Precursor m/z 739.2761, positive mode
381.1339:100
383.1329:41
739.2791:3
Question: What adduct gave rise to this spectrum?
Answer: [2M+Na]+
Question: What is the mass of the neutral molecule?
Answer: 358.1448
Question: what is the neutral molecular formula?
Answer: C20H23ClN2O2
Question: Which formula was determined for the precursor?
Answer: C40H46Cl2N4NaO4+
Question: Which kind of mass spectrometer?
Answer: Bruker timsTOF Pro 2
Question: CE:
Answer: stepped 20/40/60 eV
Question: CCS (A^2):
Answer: 276.2
